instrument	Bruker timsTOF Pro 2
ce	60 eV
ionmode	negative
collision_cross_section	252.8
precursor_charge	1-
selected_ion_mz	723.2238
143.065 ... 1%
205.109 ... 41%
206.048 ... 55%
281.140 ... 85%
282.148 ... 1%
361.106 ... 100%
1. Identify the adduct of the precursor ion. [2M-H]-
2. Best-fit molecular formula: C17H19ClN4O3
3. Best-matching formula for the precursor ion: C34H37Cl2N8O6-
4. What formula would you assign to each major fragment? 281.140 C16H17N4O-, 206.048 C10H9ClN3-, 205.109 C10H13N4O-
5. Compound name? (2R)-1-[1-(2-chlorophenyl)-5-ethyl-1H-1,2,4-triazole-3-carbonyl]piperidine-2-carboxylic acid
6. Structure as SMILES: CCc1nc(C(=O)N2CCCCC2C(=O)O)nn1-c1ccccc1Cl
